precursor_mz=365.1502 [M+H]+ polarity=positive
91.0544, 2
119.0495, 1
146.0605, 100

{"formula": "C21H20N2O4", "precursor_ion": "C21H21N2O4+", "fragments": "146.0605 C9H8NO+", "name": "rac-(3R,4R)-1-[2-(1-oxo-2,3-dihydro-1H-isoindol-2-yl)acetyl]-4-phenylpyrrolidine-3-carboxylic acid", "smiles": "O=C(O)C1CN(C(=O)CN2Cc3ccccc3C2=O)CC1c1ccccc1", "instrument": "Bruker timsTOF Pro 2", "collision_energy": "40 eV", "ccs": "188.6"}
